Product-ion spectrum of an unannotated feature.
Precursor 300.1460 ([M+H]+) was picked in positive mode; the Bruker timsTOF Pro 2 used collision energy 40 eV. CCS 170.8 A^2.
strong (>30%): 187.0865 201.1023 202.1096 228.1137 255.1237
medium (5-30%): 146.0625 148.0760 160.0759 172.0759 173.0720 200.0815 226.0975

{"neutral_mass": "299.1382", "precursor_ion": "C15H18N5O2+", "neutral_losses": "CH3NO (formamide (or NH3 + CO)) to 255.1237", "formula": "C15H17N5O2", "rdbe": "10", "smiles": "NC(=O)c1cncc(N2CCN(c3cccc(O)c3)CC2)n1"}
